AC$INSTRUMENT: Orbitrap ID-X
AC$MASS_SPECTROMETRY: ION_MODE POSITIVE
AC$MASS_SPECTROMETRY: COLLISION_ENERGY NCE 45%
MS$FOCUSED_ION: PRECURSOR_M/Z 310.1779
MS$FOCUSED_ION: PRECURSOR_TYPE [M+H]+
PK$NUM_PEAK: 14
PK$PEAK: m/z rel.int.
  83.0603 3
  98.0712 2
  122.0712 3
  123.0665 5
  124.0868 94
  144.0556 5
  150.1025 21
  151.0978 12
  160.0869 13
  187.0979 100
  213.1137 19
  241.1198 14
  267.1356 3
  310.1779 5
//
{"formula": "C16H19N7", "smiles": "c1cncc2nc(C)nc(N3CCN(c4nccn4C)CC3)c12"}
